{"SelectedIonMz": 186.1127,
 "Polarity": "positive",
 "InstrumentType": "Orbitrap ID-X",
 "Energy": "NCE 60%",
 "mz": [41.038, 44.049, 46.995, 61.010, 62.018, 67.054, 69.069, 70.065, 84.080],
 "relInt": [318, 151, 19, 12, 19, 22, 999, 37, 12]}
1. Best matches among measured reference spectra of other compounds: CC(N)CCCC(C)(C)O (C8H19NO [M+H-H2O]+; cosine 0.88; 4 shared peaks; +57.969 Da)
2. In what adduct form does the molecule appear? [M+H]+
3. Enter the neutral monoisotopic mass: 185.1052
4. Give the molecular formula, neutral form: C9H15NO3
5. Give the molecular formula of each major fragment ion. 70.065 C4H8N+; 69.069 C5H9+; 44.049 C2H6N+; 41.038 C3H5+
6. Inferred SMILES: CC(NC(=O)C1CCCC1)C(=O)O
7. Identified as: 2-(cyclopentylformamido)propanoic acid
